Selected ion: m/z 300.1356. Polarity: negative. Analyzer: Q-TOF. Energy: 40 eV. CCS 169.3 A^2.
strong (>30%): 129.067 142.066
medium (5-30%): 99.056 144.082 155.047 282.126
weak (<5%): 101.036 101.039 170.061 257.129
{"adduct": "[M-H]-", "neutral_mass": "301.1426", "precursor_ion": "C16H18N3O3-", "fragments": "282.126 C16H16N3O2-; 144.082 C10H10N-; 142.066 C10H8N-; 129.067 C5H9N2O2-; 99.056 C4H7N2O-", "neutral_losses": "H2O (water) to 282.126", "formula": "C16H19N3O3", "rdbe": "9", "groups": "amide; benzene ring; indole", "name": "3-[2-(6-methyl-1H-indol-3-yl)acetamido]oxolane-3-carboxamide", "smiles": "Cc1ccc2c(CC(=O)NC3(C(N)=O)CCOC3)c[nH]c2c1"}
